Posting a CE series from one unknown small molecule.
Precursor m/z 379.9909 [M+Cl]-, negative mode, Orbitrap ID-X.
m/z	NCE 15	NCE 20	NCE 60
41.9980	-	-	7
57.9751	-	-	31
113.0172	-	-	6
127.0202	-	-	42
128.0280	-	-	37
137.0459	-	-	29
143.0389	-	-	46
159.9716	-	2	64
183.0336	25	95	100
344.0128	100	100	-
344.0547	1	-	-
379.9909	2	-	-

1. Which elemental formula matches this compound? C12H13Cl2N5OS
2. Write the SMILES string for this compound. CCc1nnc(SCC(=O)Nc2cc(Cl)cc(Cl)c2)n1N
